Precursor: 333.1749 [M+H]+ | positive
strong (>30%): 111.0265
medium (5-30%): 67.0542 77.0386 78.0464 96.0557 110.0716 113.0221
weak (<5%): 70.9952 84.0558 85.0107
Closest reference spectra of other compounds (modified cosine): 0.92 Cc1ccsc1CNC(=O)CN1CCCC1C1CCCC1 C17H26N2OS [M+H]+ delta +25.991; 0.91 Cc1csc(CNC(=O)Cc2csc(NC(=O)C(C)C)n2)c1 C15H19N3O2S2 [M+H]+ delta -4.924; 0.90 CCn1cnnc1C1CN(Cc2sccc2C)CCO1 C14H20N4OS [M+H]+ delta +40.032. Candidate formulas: C17H24N4OS (+1.6 ppm), C12H19F3N8 (-2.6 ppm), C9H20F4N8O (-6.0 ppm); 36 CHNOPSFCl formulas within 10 ppm. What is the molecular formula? C17H24N4OS. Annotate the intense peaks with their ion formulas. 111.0265 C6H7S+; 110.0716 C5H8N3+; 96.0557 C4H6N3+; 84.0558 C3H6N3+; 67.0542 C5H7+. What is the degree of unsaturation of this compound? 8. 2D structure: Cc1ccsc1CN(C)CC(=O)Nc1ccnn1C1CCCC1. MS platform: Bruker timsTOF Pro 2. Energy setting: 60 eV. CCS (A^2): 179.7.
